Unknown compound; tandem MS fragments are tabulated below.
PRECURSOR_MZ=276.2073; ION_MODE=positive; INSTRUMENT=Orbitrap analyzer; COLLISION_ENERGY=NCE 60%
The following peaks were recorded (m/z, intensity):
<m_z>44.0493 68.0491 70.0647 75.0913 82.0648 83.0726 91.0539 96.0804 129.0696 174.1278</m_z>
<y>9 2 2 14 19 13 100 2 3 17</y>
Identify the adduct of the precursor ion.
[M+H]+
Neutral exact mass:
275.1998
What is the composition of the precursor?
C16H26N3O+
Which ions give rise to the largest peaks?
174.1278 C12H16N+, 129.0696 C10H9+, 91.0539 C7H7+, 83.0726 C5H9N+, 82.0648 C5H8N+, 75.0913 C3H11N2+, 44.0493 C2H6N+
Annotation, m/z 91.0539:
C7H7+
Determine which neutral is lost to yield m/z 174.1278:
C4H10N2O
Characteristic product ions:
91.0539 = benzyl/tropylium
What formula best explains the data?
C16H25N3O
Double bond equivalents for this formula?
6
Moieties:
amide; secondary amine; benzene ring; piperidine
Structure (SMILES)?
CN(C)N(C)C(=O)C1(Cc2ccccc2)CCCNC1
